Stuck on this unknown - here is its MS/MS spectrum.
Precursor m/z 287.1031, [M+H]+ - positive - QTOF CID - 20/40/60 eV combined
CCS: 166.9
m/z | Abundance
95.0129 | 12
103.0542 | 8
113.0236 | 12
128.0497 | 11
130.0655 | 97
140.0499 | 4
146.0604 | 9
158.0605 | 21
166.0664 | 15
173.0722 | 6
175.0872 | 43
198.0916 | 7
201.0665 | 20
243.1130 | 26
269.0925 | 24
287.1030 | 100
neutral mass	286.0954
precursor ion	C15H15N2O4+
fragments	269.0925 C15H13N2O3+; 243.1130 C14H15N2O2+; 201.0665 C11H9N2O2+; 175.0872 C10H11N2O+; 158.0605 C10H8NO+; 130.0655 C9H8N+; 113.0236 C5H5O3+; 95.0129 C5H3O2+
neutral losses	H2O (water) to 269.0925; CO2 (carbon dioxide) to 243.1130
formula	C15H14N2O4
rdbe	10
groups	carboxylic acid; amide; benzene ring; pyridine
smiles	O=C(O)C1(C(=O)NCc2cc(=O)[nH]c3ccccc23)CC1
name	1-{[(2-oxo-1,2-dihydroquinolin-4-yl)methyl]carbamoyl}cyclopropane-1-carboxylic acid
